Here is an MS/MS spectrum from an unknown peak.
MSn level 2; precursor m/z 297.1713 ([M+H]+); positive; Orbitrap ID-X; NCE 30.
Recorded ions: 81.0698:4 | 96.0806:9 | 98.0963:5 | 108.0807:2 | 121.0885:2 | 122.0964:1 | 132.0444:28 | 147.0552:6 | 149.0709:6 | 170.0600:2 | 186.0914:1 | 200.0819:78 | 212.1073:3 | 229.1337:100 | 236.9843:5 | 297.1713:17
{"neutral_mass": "296.1637", "fragments": "229.1337 C14H17N2O+, 200.0819 C11H10N3O+, 132.0444 C8H6NO+", "formula": "C17H20N4O", "groups": "urea; benzene ring; pyrrolidine; imidazole", "smiles": "O=C(Nc1cccc(Cn2ccnc2)c1)N1C2CCC1CC2"}
